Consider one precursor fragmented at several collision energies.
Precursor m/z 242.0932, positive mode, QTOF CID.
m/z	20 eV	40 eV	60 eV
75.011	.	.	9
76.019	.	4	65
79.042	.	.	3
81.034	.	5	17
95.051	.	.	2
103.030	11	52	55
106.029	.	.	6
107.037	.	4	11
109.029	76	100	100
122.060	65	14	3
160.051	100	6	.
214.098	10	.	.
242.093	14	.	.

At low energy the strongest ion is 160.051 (C8H6N3O+), but at high energy 109.029 (C6H5O2+) outgrows it.
Adduct: [M+H]+. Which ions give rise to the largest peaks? 160.051 C8H6N3O+, 122.060 C7H8NO+, 109.029 C6H5O2+, 107.037 C6H5NO+, 103.030 C6H3N2+, 81.034 C5H5O+, 76.019 C5H2N+. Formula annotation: C13H11N3O2. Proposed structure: c1coc(C(=O)N(C)c2cc(C#N)ccn2)c1C.
